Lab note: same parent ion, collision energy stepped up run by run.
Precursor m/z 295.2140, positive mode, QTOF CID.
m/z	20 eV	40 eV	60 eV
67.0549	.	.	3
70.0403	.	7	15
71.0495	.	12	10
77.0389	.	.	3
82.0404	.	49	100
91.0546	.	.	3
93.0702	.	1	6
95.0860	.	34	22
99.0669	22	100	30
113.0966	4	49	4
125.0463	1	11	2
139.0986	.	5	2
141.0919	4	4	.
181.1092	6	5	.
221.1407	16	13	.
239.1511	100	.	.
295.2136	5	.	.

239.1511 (C11H19N4O2+) dominates at low energy and 82.0404 (C3H4N3+) at high energy.
{"adduct": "[M+H]+", "fragments": "239.1511 C11H19N4O2+, 221.1407 C11H17N4O+, 125.0463 C4H5N4O+, 113.0966 C7H13O+, 99.0669 C3H7N4+, 95.0860 C7H11+, 82.0404 C3H4N3+, 71.0495 C4H7O+", "formula": "C15H26N4O2", "smiles": "C1CCC(C(=O)NCc2ncnn2C(C)(C)C)C(CC)O1"}
